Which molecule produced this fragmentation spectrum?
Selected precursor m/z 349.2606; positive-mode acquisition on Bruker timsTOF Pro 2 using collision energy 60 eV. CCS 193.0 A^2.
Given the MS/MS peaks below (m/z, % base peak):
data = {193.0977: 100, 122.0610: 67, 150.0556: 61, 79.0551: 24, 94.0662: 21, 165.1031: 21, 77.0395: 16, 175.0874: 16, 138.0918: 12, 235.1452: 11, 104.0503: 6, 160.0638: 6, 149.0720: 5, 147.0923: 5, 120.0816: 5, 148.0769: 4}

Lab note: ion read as [M+H]+, so M = 349.2606 - 1.0073 = 348.2533 Da.
A 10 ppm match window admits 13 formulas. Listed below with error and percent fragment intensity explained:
C19H32N4O2 +2.3 ppm, 84%
C17H37N2O3P -2.5 ppm, 34%
C14H33ClN8 +4.7 ppm, 59%
Formula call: C19H32N4O2 | +2.3 ppm | RDBE 6
Identify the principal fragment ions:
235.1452 C13H19N2O2+, loss of C6H14N2
193.0977 C10H13N2O2+, loss of C9H20N2
175.0874 C10H11N2O+, loss of C9H22N2O
165.1031 C9H13N2O+, loss of C10H20N2O
150.0556 C8H8NO2+, loss of C11H25N3
138.0918 C8H12NO+, loss of C11H21N3O
122.0610 C7H8NO+, loss of C12H25N3O
94.0662 C6H8N+, loss of C13H25N3O2
79.0551 C6H7+, loss of C13H26N4O2
These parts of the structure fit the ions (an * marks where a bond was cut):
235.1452 *CCN(CCC)C(=O)c1cc(CC)[nH]c(=O)c1
150.0556 *C(=O)c1cc(CC)[nH]c(=O)c1
122.0610 *c1cc(CC)[nH]c(=O)c1
With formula C19H32N4O2, the structure that explains the spectrum is CCCN(CCN1CCN(CC)CC1)C(=O)c1cc(CC)[nH]c(=O)c1.
